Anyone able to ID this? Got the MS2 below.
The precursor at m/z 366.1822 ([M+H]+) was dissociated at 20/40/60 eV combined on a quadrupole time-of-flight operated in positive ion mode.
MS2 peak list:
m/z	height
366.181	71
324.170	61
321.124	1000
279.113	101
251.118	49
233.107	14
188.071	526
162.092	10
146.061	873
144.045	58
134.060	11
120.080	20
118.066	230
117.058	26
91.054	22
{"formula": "C21H23N3O3", "smiles": "CCNC(=O)c1ccc(C)c(NC(=O)c2ccc3c(c2)CCN3C(C)=O)c1"}
